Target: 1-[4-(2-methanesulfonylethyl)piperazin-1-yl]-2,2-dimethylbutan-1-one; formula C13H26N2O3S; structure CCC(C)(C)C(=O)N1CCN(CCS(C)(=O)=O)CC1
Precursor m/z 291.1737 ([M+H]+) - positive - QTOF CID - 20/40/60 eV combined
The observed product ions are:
```text
70.0651   4
71.0857   71
84.0680   4
85.0762   2
87.0917   3
99.0919   23
113.1077   4
150.0590   4
191.0856   13
193.1011   100
195.0983   7
291.1739   88
```
CCS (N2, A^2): 171.0
